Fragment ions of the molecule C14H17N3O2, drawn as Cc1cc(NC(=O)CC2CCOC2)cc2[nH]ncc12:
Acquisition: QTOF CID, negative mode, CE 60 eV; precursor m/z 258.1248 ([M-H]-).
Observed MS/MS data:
105.047 25
117.047 9
118.055 13
129.045 15
130.040 14
145.065 100
158.074 12
172.053 30
Collision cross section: 165.7
